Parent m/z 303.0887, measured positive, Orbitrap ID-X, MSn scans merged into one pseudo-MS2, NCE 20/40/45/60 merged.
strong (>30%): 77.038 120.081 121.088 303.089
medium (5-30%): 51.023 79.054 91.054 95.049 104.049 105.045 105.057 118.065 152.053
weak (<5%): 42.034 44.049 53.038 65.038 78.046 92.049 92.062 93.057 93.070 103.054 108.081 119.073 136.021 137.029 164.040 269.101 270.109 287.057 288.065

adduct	[M+H]+
neutral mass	302.0813
formula	C12H13F3N4S
fragments	120.081 C8H10N+; 104.049 C7H6N+; 77.038 C6H5+
diagnostic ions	77.038 = phenyl
rdbe	7
smiles	CN(C)c1cccc(-n2c(C(F)(F)F)nn(C)c2=S)c1
